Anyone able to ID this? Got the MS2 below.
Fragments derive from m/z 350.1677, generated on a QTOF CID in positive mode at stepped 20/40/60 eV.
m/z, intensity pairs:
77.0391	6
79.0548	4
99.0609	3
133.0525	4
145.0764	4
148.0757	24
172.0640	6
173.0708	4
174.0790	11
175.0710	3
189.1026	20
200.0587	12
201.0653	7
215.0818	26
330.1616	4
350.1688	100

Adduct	[M+H]+
Formula	C18H21F2N3O2
Name	N-[(2,2-difluorocyclopentyl)methyl]-1-(2-methoxyphenyl)-5-methyl-1H-pyrazole-4-carboxamide
Smiles	COc1ccccc1-n1ncc(C(=O)NCC2CCCC2(F)F)c1C
